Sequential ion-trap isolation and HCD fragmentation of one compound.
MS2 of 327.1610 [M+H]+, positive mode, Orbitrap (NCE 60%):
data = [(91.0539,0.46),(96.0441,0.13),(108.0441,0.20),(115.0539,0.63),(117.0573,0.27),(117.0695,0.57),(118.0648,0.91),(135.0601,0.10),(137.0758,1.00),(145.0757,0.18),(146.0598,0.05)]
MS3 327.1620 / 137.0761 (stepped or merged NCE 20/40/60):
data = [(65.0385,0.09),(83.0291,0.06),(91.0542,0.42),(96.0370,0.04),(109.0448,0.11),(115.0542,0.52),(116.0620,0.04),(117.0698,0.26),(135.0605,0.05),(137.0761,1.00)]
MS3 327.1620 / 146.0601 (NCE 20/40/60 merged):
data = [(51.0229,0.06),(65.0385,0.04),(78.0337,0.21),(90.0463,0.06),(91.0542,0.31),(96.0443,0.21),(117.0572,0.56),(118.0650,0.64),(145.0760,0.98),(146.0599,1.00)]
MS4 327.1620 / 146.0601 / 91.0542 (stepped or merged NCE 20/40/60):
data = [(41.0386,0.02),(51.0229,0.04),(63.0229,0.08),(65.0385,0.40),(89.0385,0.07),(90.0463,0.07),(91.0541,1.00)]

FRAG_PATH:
C18H20FN4O+, minus C9H10N4O gives C9H10F+
Question: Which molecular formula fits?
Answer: C18H19FN4O
Question: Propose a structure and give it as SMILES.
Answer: Cc1cc(F)ccc1C(C)n1cc(CC(O)c2ccccn2)nn1
